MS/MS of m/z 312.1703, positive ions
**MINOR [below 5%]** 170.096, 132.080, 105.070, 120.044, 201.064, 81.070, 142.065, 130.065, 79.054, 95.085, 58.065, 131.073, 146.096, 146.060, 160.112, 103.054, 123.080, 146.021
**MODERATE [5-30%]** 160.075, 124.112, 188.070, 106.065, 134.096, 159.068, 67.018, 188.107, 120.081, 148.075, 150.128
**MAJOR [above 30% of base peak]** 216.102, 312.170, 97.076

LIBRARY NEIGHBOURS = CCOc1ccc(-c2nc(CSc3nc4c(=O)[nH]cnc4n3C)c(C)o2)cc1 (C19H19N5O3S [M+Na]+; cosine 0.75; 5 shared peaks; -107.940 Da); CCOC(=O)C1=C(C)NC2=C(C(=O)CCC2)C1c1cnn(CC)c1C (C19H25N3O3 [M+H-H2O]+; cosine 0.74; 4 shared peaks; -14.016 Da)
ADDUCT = [M+H]+
CANDIDATE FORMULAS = C15H25ClF3N (+0.8 ppm), C18H21N3O2 (-1.1 ppm), C13H22ClN7 (+1.6 ppm), C11H21N9S (-3.3 ppm), C13H24F3N3S (-4.1 ppm); 13 CHNOPSFCl formulas within 5 ppm
FORMULA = C18H21N3O2
FRAGMENTS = 216.102 C13H14NO2+; 188.070 C11H10NO2+; 160.075 C10H10NO+; 159.068 C10H9NO+; 134.096 C9H12N+; 106.065 C7H8N+; 97.076 C5H9N2+; 67.018 C4H3O+
SMILES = c1(C)cc(C)n(CC2CC(=O)N(c3ccc(CC)cc3)C2=O)n1
INSTRUMENT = Orbitrap ID-X
COLLISION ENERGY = NCE 20/30/45/60 merged
